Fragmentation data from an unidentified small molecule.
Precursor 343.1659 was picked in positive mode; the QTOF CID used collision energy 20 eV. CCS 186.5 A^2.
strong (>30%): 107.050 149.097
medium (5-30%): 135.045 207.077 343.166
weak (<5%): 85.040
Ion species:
[M+H]+
Monoisotopic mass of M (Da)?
342.1580
Precursor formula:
C19H23N2O4+
Main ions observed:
207.077 C10H11N2O3+; 149.097 C10H13O+; 135.045 C8H7O2+; 107.050 C7H7O+
Formula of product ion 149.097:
C10H13O+
The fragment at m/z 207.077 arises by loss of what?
C9H12O
Composition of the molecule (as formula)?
C19H22N2O4
Connectivity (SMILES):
CC(C)Oc1ccc(CNC(=O)NCc2ccc3c(c2)OCO3)cc1
Exam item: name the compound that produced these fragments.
3-[(1,3-dioxaindan-5-yl)methyl]-1-{[4-(propan-2-yloxy)phenyl]methyl}urea
